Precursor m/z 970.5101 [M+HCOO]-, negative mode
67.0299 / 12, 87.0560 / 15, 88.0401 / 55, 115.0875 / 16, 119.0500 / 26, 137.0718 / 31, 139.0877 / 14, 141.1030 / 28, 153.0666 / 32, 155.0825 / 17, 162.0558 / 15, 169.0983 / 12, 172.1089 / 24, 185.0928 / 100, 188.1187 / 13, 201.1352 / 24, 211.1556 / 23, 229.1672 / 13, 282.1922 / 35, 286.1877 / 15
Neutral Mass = 925.5134
Formula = C43H67N13O10
Fragments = 185.0928 C8H13N2O3-, 137.0718 C7H9N2O-, 88.0401 C3H6NO2-
Smiles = CCC(C)C(NC(=O)C(Cc1ccc(O)cc1)NC(=O)C(NC(=O)C(CCCN=C(N)N)NC(=O)CNC)C(C)C)C(=O)NC(Cc1cnc[nH]1)C(=O)N1CCCC1C(=O)NC(C)C(=O)O
Instrument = Orbitrap ID-X
Collision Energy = NCE 60
